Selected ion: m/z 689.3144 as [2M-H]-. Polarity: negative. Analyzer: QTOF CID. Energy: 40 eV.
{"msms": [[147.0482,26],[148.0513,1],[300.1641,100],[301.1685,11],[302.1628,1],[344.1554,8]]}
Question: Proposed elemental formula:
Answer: C16H27NO5S
Question: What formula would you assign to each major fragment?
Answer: 300.1641 C15H26NO3S-, 147.0482 C6H11O2S-
Question: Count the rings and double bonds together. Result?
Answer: 4
Question: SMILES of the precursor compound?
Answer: CC(C)(C(=O)O)C(=O)N1CCC(S(=O)(=O)C2CCCCC2)CC1
Question: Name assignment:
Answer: 3-[4-(cyclohexanesulfonyl)piperidin-1-yl]-2,2-dimethyl-3-oxopropanoic acid
